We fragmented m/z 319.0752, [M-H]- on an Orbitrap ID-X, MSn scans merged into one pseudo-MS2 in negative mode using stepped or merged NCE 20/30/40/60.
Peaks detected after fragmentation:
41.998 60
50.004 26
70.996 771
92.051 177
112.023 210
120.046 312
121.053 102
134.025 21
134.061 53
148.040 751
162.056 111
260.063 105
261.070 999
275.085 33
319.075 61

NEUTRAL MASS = 320.0831
PRECURSOR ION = C15H15N2O4S-
FRAGMENTS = 261.070 C13H13N2O2S-, 260.063 C13H12N2O2S-, 162.056 C9H8NO2-, 148.040 C8H6NO2-, 121.053 C7H7NO-, 120.046 C7H6NO-, 112.023 C5H6NS-, 92.051 C6H6N-
DIAGNOSTIC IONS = 41.998 = cyanate
FORMULA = C15H16N2O4S
RDBE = 9
GROUPS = carboxylic acid; amide; benzene ring; thiazole
SMILES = Cc1nc(C)c(C(=O)Nc2ccc(OCC(=O)O)cc2C)s1
